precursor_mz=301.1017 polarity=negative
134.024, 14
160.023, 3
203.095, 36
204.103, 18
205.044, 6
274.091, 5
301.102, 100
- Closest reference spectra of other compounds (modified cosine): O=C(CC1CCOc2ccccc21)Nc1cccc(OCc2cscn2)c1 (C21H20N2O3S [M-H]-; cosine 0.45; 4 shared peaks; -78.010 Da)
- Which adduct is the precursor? [M-H]-
- Possible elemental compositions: C16H18N2O2S (+0.3 ppm), C16H15F5 (-1.4 ppm), C11H21F2O5P (-1.6 ppm), C12H21ClF2O4 (-2.2 ppm), C11H18F4N2OS (+4.6 ppm); 23 CHNOPSFCl formulas within 5 ppm
- From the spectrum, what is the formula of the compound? C16H18N2O2S
- Formula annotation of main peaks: 204.103 C12H14NO2-; 203.095 C12H13NO2-; 134.024 C7H4NO2-
- Which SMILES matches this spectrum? C1(C(=O)Nc2cccc(OCc3cscn3)c2)CCCC1
- Instrument: Orbitrap ID-X
- Collision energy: NCE 20%
